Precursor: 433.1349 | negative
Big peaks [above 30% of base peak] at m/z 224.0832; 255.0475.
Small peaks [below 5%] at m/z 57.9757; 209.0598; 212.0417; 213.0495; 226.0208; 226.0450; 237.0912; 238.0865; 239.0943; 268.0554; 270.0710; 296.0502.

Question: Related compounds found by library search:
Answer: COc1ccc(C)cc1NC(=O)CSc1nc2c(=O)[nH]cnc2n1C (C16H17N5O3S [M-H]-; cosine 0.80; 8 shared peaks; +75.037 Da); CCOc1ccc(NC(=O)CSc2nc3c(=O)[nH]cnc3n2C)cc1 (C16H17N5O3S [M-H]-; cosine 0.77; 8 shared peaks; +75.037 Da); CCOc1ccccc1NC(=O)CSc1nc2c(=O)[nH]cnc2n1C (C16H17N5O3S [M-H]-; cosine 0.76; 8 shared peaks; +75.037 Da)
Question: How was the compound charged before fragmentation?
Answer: [M-H]-
Question: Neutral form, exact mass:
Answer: 434.1413
Question: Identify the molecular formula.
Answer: C23H22N4O3S
Question: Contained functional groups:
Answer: amide; methoxy; thioether; benzene ring; pyrimidine
Question: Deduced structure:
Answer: COc1ccccc1CNC(=O)CSc1nc2c(-c3ccccc3)c[nH]c2c(=O)n1C
Question: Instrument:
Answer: Orbitrap ID-X
Question: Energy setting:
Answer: NCE 45
